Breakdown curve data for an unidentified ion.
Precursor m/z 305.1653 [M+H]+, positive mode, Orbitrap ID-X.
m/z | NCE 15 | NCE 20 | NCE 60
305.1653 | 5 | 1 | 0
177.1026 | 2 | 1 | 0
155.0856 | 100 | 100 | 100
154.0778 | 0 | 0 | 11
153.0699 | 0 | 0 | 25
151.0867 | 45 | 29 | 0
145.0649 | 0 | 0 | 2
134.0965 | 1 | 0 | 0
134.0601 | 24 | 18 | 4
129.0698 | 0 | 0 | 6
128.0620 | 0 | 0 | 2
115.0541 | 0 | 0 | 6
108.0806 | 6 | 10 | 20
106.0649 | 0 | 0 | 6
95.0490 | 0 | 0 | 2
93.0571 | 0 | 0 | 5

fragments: 155.0856 C12H11+, 154.0778 C12H10+, 153.0699 C12H9+, 151.0867 C8H11N2O+, 134.0601 C8H8NO+, 108.0806 C7H10N+
formula: C20H20N2O
class: Benzenoids / Naphthalenes
smiles: Cc1ccc(N)cc1C(=O)NC(C)c1cccc2ccccc12
